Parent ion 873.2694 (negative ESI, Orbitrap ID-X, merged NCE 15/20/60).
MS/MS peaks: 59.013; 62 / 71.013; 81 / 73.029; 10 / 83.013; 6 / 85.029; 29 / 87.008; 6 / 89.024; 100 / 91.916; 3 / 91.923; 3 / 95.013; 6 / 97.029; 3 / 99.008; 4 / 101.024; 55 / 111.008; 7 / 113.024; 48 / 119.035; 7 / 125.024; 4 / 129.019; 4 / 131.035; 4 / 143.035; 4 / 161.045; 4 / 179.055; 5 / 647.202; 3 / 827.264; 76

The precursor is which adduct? [M+HCOO]-
Neutral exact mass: 828.2747
State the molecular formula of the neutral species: C30H52O26
Major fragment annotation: 827.264 C30H51O26-; 89.024 C3H5O3-; 71.013 C3H3O2-
Which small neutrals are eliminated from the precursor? CH2O2 (formic acid from the adduct) to 827.264
To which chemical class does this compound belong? Organooxygen compounds / Carbohydrates and carbohydrate conjugates
Q: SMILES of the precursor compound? OCC1OC(OC2(COC3(COC4(COC5(CO)OC(CO)C(O)C5O)OC(CO)C(O)C4O)OC(CO)C(O)C3O)OC(CO)C(O)C2O)C(O)C(O)C1O
Which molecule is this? 1F-Fructofuranosylnystose
Where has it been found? Saussurea costus, Allium cepa
